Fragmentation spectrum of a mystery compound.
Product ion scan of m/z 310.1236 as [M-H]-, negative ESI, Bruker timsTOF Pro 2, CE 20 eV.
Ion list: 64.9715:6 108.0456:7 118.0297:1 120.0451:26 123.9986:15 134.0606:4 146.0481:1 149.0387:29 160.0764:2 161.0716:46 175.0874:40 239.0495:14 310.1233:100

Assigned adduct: [M-H]-. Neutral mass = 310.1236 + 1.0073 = 311.1309 Da.
Even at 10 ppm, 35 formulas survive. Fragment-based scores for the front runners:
C12H15F2N7O +0.8 ppm, 89%
C14H21N3O3S +1.7 ppm, 97%
C8H22N7O2PS +5.0 ppm, 89%
Flag: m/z 123.9986 has no C12H15F2N7O-derived formula; C14H21N3O3S gives C4H2N3S-.
The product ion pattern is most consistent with C14H21N3O3S (mass error +1.7 ppm, RDBE 6).
Main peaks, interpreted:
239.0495 C10H11N2O3S-, loss of pyrrolidine (C4H9N)
175.0874 C10H11N2O-, loss of C4H9NO2S
161.0716 C9H9N2O-, loss of C5H11NO2S
149.0387 C4H9N2O2S-, loss of C10H11NO
134.0606 C8H8NO-, loss of C6H12N2O2S
123.9986 C4H2N3S-, loss of C10H18O3
120.0451 C7H6NO-, loss of C7H14N2O2S
108.0456 C6H6NO-, loss of C8H14N2O2S
64.9715 HO2S-, loss of C14H19N3O
Substructure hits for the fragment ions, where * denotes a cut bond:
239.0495 *S(=O)(=O)N1CCN(c2ccccc2O)CC1
175.0874 *N1CCN(c2ccccc2O)CC1
108.0456 *N(*)c1ccccc1O
Conclusion: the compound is O=S(=O)(N1CCCC1)N1CCN(c2ccccc2O)CC1, formula C14H21N3O3S.
